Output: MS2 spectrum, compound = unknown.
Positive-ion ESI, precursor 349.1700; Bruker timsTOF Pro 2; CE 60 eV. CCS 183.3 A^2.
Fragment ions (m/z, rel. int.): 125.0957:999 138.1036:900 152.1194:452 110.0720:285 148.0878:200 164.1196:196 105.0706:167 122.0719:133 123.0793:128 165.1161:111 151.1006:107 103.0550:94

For [M+H]+ the neutral molecule weighs 349.1700 - 1.0073 = 348.1627.
Elemental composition C17H24N4O2S (+2.1 ppm, RDBE 8), picked from 57 formulas within 10 ppm.
Assign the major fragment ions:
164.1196 C9H14N3+, loss of C8H11NO2S
152.1194 C8H14N3+, loss of C9H11NO2S
148.0878 C8H10N3+, loss of C9H15NO2S
138.1036 C7H12N3+, loss of C10H13NO2S
122.0719 C6H8N3+, loss of C11H17NO2S
110.0720 C5H8N3+, loss of C12H17NO2S
105.0706 C8H9+, loss of C9H16N4O2S
103.0550 C8H7+, loss of C9H18N4O2S
Parts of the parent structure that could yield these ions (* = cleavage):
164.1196 *C1CCc2nc(C(C)C)nn2C1
152.1194 *CCc1nc(C(C)C)nn1C*
110.0720 *c1nc(C(C)C)nn1*
105.0706 *c1ccccc1CC
Pretty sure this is 2-ethyl-N-[2-(propan-2-yl)-5H,6H,7H,8H-[1,2,4]triazolo[1,5-a]pyridin-6-yl]benzene-1-sulfonamide, C17H24N4O2S, SMILES CCc1ccccc1S(=O)(=O)NC1CCc2nc(C(C)C)nn2C1.
